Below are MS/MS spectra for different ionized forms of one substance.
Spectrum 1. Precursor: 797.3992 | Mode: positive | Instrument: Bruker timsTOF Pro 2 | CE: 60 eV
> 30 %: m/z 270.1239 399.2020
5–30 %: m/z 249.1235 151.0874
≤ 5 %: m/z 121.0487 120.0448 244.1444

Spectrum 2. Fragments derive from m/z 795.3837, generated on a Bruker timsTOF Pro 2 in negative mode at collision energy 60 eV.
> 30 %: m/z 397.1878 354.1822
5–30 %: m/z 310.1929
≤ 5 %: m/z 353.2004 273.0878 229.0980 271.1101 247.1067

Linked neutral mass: 398.1960 from 797.3992 as [2M+H]+, 398.1955 from 795.3837 as [2M-H]-
formula: C21H26N4O4
fragments: from the [2M+H]+ precursor, 399.2020 C21H27N4O4+; 270.1239 C15H16N3O2+; 249.1235 C13H17N2O3+; 151.0874 C8H11N2O+
smiles: c1c(C(C)(C)C)n[nH]c1C(=O)Nc1ccc(C(=O)N2CCC(C(=O)O)CC2)cc1
